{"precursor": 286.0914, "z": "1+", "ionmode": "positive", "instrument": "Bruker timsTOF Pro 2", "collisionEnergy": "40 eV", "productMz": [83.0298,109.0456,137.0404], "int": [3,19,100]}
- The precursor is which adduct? [M+H]+
- Neutral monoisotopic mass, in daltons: 285.0835
- Which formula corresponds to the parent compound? C13H16FNO3S
- Annotate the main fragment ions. 137.0404 C8H6FO+; 109.0456 C7H6F+
- Diagnostic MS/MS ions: 109.0456 = fluorobenzyl
- 2D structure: Cc1ccc(C(=O)NCC2CCCS2(=O)=O)c(F)c1
